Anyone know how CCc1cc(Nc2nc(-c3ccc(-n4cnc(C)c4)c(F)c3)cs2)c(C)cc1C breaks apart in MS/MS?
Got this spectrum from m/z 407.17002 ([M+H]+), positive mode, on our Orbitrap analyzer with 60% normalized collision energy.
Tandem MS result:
56.04948: 108; 134.09642: 129 C9H12N+; 201.08249: 999; 202.07777: 868; 215.08572: 154; 221.05481: 350; 233.05467: 273; 248.06564: 891; 273.06113: 248 C13H10FN4S+; 359.16666: 130; 392.14703: 233 C22H21FN4S+; 407.17032: 403 C23H24FN4S+
